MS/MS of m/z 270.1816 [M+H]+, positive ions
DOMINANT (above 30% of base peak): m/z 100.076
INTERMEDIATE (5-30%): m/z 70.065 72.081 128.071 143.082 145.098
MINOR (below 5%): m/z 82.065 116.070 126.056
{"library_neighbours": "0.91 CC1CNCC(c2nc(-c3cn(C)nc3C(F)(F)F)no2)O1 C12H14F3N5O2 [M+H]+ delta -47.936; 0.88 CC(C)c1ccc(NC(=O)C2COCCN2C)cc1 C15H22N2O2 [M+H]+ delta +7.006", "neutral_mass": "269.1739", "formula": "C13H23N3O3", "smiles": "CC1CN(C(=O)NCC2(C)CCC2)CC(C(N)=O)O1", "instrument": "Bruker timsTOF Pro 2", "collision_energy": "40 eV", "ccs": "163.3"}
